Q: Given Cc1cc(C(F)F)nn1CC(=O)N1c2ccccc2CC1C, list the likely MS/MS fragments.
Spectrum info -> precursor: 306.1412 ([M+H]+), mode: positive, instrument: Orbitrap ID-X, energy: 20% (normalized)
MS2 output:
masses = { 306.141, 145.057, 286.135, 146.096, 156.080, 174.091 };
heights = { 100, 18, 8, 7, 5, 3 };
assignment = ["C16H18F2N3O+", "C6H7F2N2+", "C16H17FN3O+", "C10H12N+", "C11H10N+", "C11H12NO+"]
